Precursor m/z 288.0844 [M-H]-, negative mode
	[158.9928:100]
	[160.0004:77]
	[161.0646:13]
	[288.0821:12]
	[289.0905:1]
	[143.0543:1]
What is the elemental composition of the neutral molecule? C11H19N3O2S2
Which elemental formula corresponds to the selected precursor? C11H18N3O2S2-
2D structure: CCNc1nnc(SCC(O)CC2(O)CCC2)s1
Which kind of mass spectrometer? Bruker timsTOF Pro 2
CE: 20 eV
CCS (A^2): 183.9
